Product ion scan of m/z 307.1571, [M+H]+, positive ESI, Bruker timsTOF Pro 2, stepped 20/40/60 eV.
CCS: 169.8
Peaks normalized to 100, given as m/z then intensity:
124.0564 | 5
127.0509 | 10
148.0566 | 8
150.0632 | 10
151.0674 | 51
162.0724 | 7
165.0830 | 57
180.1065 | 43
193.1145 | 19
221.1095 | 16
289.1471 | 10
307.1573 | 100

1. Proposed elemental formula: C15H19FN4O2
2. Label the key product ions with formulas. 221.1095 C12H14FN2O+, 193.1145 C11H14FN2+, 180.1065 C10H13FN2+, 165.0830 C9H10FN2+, 151.0674 C8H8FN2+
3. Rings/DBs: 8
4. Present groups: amide; imide; aniline nitrogen; urea; benzene ring; aryl fluoride
5. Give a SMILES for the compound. CN1CCCN(CC(=O)N2CCNC2=O)c2cc(F)ccc21
